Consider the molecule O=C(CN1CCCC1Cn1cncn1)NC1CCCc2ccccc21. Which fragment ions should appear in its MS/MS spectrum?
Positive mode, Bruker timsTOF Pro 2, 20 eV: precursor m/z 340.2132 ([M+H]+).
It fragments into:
mass = [141.1028, 210.1358, 131.0861, 340.2136, 271.1810, 165.1140, 96.0807]
RelativeIntensity = [100, 55, 53, 49, 37, 10, 4]
